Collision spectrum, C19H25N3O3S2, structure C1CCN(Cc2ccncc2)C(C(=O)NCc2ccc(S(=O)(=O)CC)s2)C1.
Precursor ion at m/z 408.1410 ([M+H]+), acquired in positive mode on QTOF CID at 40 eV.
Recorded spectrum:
strong (>30%): 175.1239 [C11H15N2+]
medium (5-30%): 203.1189 [C12H15N2O+] 113.0063 408.1421 [C19H26N3O3S2+] 189.0047 [C7H9O2S2+] 92.0500 [C6H6N+]
weak (<5%): 108.0685 [C6H8N2+] 98.0971 [C6H12N+]
